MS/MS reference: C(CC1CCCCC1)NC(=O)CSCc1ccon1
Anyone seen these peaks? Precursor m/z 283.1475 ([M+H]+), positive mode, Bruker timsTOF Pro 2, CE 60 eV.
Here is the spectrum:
MINOR [0-5%] | 84.0446 [C4H6NO+] 72.0031 [C3H4S+] 86.9895 [C3H3OS+] 69.0694 [C5H9+]
MODERATE [5-30%] | 101.0057 [C4H5OS+] 73.0105 [C3H5S+] 110.0064 [C5H4NS+] 94.0291 83.0858 [C6H11+] 70.9945 [C3H3S+] 82.9951 95.0370 [C5H5NO+] 114.0012 [C4H4NOS+]
MAJOR [30-100%] | 99.0139 [C4H5NS+] 128.0169 [C5H6NOS+] 82.0289 [C4H4NO+]
